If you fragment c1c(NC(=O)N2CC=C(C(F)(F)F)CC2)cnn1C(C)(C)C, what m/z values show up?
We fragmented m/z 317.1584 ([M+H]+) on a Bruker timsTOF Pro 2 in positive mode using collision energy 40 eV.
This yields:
strong (>30%): 110.0353 [C4H4N3O+]
medium (5-30%): 152.0685 [C6H9F3N+] 178.0478 [C7H7F3NO+]
weak (<5%): 82.0406 115.0359 [C6H5F2+] 135.0418 [C6H6F3+] 261.0962 [C10H12F3N4O+]
CCS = 180.5
